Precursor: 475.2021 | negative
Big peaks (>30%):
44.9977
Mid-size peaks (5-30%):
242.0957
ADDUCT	[M+HCOO]-
CANDIDATE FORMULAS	C22H30N4O3S (+0.1 ppm), C12H31N8O7P (-3.3 ppm), C18H29F2N6O2P (-4.3 ppm), C14H29ClF2N8O3 (+4.6 ppm); 63 CHNOPSFCl formulas within 5 ppm
FORMULA	C22H30N4O3S
GROUPS	amide; sulfonamide; benzene ring; piperidine; pyrazole
SMILES	Cc1nn(Cc2ccc(C(=O)NCC3CC3)cc2)c(C)c1S(=O)(=O)N1CCCCC1
NAME	N-(CYCLOPROPYLMETHYL)-4-{[3,5-DIMETHYL-4-(PIPERIDINE-1-SULFONYL)-1H-PYRAZOL-1-YL]METHYL}BENZAMIDE
INSTRUMENT	Orbitrap ID-X
COLLISION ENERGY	merged NCE 15/20/60
